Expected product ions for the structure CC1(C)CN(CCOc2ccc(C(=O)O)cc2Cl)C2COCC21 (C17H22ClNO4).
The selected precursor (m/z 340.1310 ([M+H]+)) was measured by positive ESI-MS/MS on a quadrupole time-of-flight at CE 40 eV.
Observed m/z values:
large	95.0860 [C7H11+], 110.0967 [C7H12N+], 124.1116 [C8H14N+], 126.0920 [C7H12NO+], 138.1275 [C9H16N+], 168.1387 [C10H18NO+], 340.1315 [C17H23ClNO4+]
medium	82.0647 [C5H8N+], 94.0658 [C6H8N+], 112.1124 [C7H14N+], 141.1146 [C8H15NO+], 154.1230 [C9H16NO+]
Ion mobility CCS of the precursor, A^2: 178.2
